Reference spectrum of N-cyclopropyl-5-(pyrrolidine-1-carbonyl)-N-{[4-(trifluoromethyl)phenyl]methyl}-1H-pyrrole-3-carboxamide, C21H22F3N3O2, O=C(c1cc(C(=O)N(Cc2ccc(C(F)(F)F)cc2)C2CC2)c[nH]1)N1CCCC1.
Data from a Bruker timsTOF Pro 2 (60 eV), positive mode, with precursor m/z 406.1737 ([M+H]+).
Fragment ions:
{"peaks": [[92.0136,6,"C5H2NO+"],[109.0454,4],[120.0090,100,"C6H2NO2+"],[159.0425,16,"C8H6F3+"],[191.0823,4,"C10H11N2O2+"]]}
CCS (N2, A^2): 196.0
